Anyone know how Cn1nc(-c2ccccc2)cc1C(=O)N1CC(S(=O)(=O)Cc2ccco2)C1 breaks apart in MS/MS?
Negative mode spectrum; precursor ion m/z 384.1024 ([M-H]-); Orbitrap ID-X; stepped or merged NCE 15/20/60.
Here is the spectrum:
44.9976 61
54.0343 48 C3H4N-
63.9618 18 O2S-
144.9959 9 C5H5O3S-
157.0763 17
240.1138 14 C14H14N3O-
242.0929 6
304.0760 100 C14H14N3O3S-
